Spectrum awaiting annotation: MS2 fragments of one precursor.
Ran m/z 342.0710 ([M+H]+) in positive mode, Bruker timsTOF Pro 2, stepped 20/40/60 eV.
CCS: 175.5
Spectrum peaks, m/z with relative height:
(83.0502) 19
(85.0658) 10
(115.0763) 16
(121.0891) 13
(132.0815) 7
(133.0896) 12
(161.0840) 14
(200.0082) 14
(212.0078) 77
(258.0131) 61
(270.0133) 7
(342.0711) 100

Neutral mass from [M+H]+: 342.0710 - 1.0073 = 341.0637 Da.
The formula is C15H20BrNO3 (+3.1 ppm, RDBE 6).
Reading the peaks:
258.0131 C10H13BrNO2+, loss of C5H8O
212.0078 C9H11BrN+, loss of C6H10O3
200.0082 C8H11BrN+, loss of C7H10O3
161.0840 C10H11NO+, loss of C5H10BrO2
121.0891 C8H11N+, loss of C7H10BrO3
115.0763 C6H11O2+, loss of C9H10BrNO
83.0502 C5H7O+, loss of C10H14BrNO2
Substructure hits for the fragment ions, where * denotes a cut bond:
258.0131 *OCC(=O)Nc1cc(C)c(Br)c(C)c1
200.0082 *Nc1cc(C)c(Br)c(C)c1
161.0840 *CC(=O)Nc1cc(C)c(*)c(C)c1
121.0891 *Nc1cc(C)c(*)c(C)c1
Result: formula C15H20BrNO3, SMILES Cc1cc(NC(=O)COCC2CCOC2)cc(C)c1Br
